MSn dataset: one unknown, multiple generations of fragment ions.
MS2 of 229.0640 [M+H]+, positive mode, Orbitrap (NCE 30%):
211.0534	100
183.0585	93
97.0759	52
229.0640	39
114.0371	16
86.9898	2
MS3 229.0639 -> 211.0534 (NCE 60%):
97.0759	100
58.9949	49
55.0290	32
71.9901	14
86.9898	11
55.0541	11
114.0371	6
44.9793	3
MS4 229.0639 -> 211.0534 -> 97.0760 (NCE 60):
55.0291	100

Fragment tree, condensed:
C9H13N2O3S+ -(H2O)-> C9H11N2O2S+ -(C4H2O2S)-> C5H9N2+
FORMULA	C9H12N2O3S
SMILES	C1(=O)N=C(N2CCCC2)SC1CC(=O)O
